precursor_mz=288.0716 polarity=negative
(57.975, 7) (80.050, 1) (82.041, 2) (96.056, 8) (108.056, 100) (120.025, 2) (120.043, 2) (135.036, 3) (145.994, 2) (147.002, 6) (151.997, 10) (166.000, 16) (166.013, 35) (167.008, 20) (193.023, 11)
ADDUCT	[M-H]-
FORMULA	C13H12FN5S
SMILES	Cc1nc(C2CN(c3nc4cccc(F)c4s3)C2)n[nH]1
INSTRUMENT	Orbitrap ID-X
COLLISION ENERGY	NCE 60
